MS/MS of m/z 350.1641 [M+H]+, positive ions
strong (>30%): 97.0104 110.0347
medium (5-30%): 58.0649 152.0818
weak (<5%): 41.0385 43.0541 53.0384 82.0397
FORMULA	C16H23N5O2S
GROUPS	amide; urea; thiophene; pyrazole
SMILES	CCCn1nccc1NC(=O)NC(CC)C(=O)NCc1cccs1
INSTRUMENT	Orbitrap ID-X
COLLISION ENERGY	NCE 60%
